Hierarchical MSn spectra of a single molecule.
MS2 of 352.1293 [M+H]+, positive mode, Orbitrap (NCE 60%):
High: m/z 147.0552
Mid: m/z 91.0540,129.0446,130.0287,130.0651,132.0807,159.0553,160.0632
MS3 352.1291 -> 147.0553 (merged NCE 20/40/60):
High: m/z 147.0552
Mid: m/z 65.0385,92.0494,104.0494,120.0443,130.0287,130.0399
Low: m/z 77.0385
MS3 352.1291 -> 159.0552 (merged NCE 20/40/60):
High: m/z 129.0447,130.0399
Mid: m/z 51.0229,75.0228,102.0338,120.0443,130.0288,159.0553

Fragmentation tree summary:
C19H18N3O4+ -(C11H11NO3)-> C8H7N2O+
C19H18N3O4+ -(C10H11NO3)-> C9H7N2O+
1. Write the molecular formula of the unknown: C19H17N3O4
2. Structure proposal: O=C(Cn1cnc2ccccc2c1=O)NC(Cc1ccccc1)C(=O)O
